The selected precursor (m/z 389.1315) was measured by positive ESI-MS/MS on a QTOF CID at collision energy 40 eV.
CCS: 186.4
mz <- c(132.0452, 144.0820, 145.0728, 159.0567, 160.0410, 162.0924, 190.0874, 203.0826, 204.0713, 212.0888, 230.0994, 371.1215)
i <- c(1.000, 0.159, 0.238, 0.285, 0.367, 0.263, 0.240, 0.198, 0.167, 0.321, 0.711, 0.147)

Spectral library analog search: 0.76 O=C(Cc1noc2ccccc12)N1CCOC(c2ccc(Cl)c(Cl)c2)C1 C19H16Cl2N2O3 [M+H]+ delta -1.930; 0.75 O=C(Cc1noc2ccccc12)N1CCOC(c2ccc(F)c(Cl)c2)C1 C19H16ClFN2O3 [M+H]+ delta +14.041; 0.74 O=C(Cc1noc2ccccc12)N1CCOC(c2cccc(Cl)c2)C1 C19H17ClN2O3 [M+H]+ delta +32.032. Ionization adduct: [M+H]+. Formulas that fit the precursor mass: C15H22ClFN6OS (-1.6 ppm), C20H18F2N2O4 (+2.0 ppm), C13H27ClFN4O2PS (-5.8 ppm), C20H19ClF2N4 (-6.2 ppm); 148 CHNOPSFCl formulas within 10 ppm. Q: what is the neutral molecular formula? C20H18F2N2O4. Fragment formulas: 371.1215 C20H17F2N2O3+; 230.0994 C11H14F2NO2+; 212.0888 C11H12F2NO+. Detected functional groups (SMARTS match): amide; benzene ring; morpholine. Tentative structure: O=C(Cc1noc2ccccc12)N1CCOC(c2cccc(OC(F)F)c2)C1. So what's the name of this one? 2-(1,2-benzoxazol-3-yl)-1-{2-[3-(difluoromethoxy)phenyl]morpholin-4-yl}ethan-1-one.
